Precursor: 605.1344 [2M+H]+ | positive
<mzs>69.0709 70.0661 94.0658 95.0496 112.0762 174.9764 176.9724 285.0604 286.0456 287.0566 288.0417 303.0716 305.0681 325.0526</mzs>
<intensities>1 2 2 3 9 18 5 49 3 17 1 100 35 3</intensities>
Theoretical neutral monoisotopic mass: 302.0634. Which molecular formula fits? C13H13ClF2N2O2. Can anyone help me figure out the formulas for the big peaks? 112.0762 C6H10NO+. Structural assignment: O=C1CCCC(CNC(=O)c2cc(F)c(Cl)cc2F)N1. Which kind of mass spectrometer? Bruker timsTOF Pro 2. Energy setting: stepped 20/40/60 eV. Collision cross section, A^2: 223.9.
